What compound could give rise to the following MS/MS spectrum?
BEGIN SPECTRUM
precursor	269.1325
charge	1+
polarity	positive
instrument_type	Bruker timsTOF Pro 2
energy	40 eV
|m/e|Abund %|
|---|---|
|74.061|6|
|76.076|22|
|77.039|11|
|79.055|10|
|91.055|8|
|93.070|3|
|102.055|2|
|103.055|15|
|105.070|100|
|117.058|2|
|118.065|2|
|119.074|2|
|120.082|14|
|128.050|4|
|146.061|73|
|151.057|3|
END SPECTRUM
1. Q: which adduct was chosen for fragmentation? [M+H]+
2. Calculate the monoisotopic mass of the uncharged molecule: 268.1245
3. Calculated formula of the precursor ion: C13H21N2O2S+
4. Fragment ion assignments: 146.061 C9H8NO+, 120.082 C8H10N+, 105.070 C8H9+, 103.055 C8H7+, 76.076 C3H10NO+
5. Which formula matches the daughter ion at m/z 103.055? C8H7+
6. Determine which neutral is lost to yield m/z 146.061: C4H13NOS
7. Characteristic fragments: 91.055 = benzyl/tropylium; 77.039 = phenyl
8. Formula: C13H20N2O2S
9. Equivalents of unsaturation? 5
10. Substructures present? alcohol, urea, thioether, benzene ring
11. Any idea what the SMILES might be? C(SC)c1cccc(CNC(=O)N(C)CCO)c1
